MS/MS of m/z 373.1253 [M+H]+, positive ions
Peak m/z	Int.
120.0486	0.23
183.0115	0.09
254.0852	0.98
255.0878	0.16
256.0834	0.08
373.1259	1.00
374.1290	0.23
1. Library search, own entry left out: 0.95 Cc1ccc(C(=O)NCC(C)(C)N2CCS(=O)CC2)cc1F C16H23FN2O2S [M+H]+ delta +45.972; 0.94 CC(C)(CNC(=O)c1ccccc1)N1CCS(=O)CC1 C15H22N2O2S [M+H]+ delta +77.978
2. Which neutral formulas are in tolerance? C16H24N2O4S2 (+0.7 ppm), C16H28Cl2FO2P (-2.1 ppm), C15H20N2O9 (+3.1 ppm), C16H18F6O3 (+5.4 ppm), C15H23ClF2O6 (+7.8 ppm); 121 CHNOPSFCl formulas within 10 ppm
3. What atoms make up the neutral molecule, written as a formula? C16H24N2O4S2
4. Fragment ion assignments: 254.0852 C12H16NO3S+, 183.0115 C8H7O3S+, 120.0486 C4H10NOS+
5. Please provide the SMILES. CC(C)(CNC(=O)c1ccc(S(C)(=O)=O)cc1)N1CCS(=O)CC1
6. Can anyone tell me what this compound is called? 4-methanesulfonyl-N-[2-methyl-2-(1-oxo-1lambda4-thiomorpholin-4-yl)propyl]benzamide
7. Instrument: Bruker timsTOF Pro 2
8. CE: 20 eV
9. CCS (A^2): 194.9
